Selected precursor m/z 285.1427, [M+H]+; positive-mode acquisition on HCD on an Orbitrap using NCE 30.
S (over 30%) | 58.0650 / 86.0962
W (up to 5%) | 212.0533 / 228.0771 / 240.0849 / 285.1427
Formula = C17H20N2S
Smiles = CN(C)CCCN1c2ccccc2Sc2ccccc21
Name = promazine
